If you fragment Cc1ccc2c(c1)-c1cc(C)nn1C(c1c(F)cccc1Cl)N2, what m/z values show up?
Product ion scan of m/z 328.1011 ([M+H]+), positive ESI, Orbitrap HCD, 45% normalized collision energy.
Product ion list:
184.087 31
185.095 13
198.102 51
251.098 12
287.075 12
292.124 15
308.095 18
328.101 100
